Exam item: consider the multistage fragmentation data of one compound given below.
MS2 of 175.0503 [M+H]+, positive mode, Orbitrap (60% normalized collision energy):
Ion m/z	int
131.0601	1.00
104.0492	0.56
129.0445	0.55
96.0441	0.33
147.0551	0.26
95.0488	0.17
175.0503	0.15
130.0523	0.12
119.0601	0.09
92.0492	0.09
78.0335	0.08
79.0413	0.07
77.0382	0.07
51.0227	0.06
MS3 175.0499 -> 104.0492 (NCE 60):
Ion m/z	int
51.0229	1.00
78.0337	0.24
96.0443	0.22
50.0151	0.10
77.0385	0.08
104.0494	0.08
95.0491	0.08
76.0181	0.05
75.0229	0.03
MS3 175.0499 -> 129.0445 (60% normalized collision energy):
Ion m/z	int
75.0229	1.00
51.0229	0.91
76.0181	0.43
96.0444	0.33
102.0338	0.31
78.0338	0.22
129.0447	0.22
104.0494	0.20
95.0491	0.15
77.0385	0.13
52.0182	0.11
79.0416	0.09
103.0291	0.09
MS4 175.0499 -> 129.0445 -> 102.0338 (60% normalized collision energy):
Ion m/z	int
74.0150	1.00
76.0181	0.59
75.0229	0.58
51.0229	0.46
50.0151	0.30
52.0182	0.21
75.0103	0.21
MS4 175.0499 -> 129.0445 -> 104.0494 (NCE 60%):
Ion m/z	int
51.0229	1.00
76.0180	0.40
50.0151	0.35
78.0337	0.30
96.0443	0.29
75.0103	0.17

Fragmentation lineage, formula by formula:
C9H7N2O2+ -(CH2O2)-> C8H5N2+ -(CHN)-> C7H4N+
Question: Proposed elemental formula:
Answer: C9H6N2O2
Question: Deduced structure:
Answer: c1c(C(=O)O)cnc2cnccc12
Question: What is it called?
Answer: 1,7-NAPHTHYRIDINE-3-CARBOXYLIC ACID
